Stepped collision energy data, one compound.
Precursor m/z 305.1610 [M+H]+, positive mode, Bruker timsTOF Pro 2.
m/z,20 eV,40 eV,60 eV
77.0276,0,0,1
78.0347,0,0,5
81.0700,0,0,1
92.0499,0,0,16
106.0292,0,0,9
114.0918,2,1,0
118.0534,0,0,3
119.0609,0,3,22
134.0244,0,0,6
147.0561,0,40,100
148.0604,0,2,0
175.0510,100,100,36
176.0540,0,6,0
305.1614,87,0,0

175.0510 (C9H7N2O2+) dominates at low energy and 147.0561 (C8H7N2O+) at high energy.
Fragments	175.0510 C9H7N2O2+, 147.0561 C8H7N2O+, 119.0609 C7H7N2+, 92.0499 C6H6N+
Formula	C15H20N4O3
Smiles	C(NC(=O)c1cn(C)nc1-c1ccoc1)C1CN(C)CCO1
Name	3-(furan-3-yl)-1-methyl-N-[(4-methylmorpholin-2-yl)methyl]-1H-pyrazole-4-carboxamide
